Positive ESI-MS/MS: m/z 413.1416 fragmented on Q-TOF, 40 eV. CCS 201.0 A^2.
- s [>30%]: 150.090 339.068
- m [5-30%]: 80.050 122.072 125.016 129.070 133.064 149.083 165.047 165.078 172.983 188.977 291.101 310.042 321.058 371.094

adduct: [M+H]+
neutral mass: 412.1336
precursor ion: C18H26ClN4O3S+
neutral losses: C3H6 (propene) to 371.094
formula: C18H25ClN4O3S
rdbe: 8
smiles: COCc1cc(Cl)cc(S(=O)(=O)N2CCCC(c3nncn3C(C)C)C2)c1
